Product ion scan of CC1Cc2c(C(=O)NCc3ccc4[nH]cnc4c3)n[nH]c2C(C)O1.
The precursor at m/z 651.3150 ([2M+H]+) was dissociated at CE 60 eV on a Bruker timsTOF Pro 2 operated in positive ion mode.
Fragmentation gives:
119.0614 3
121.0659 3
131.0611 100
178.0871 10
179.0820 4
283.1455 12
326.1620 2
Ion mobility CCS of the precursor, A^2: 249.6
